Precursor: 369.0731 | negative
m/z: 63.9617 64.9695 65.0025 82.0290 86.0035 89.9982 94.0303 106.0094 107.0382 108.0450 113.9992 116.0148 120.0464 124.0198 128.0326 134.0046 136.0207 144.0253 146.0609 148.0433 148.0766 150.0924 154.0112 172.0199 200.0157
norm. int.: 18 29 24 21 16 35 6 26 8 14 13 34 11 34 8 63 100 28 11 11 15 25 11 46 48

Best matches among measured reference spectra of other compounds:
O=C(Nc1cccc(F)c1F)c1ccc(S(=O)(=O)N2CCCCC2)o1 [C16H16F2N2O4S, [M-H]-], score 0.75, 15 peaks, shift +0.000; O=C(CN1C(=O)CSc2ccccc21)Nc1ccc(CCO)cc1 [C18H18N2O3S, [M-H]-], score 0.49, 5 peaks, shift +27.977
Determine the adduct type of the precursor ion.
[M-H]-
Elemental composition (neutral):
C16H16F2N2O4S
Assign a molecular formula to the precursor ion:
C16H15F2N2O4S-
From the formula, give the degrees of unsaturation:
9
Which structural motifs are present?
amide; sulfonamide; benzene ring; piperidine; furan; aryl fluoride
Proposed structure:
O=C(Nc1ccc(F)cc1F)c1ccc(S(=O)(=O)N2CCCCC2)o1
Instrument:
Bruker timsTOF Pro 2
CE:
60 eV
CCS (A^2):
180.7
